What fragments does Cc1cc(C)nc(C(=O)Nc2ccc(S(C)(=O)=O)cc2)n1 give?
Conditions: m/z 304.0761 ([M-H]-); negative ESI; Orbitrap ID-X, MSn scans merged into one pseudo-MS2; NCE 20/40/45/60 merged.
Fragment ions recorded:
```
41.998,163 "CNO-"
63.962,87 "O2S-"
94.030,366
117.022,88 "C7H3NO-"
122.025,366
196.007,125 "C8H6NO3S-"
225.090,180 "C13H11N3O-"
304.076,999 "C14H14N3O3S-"
```
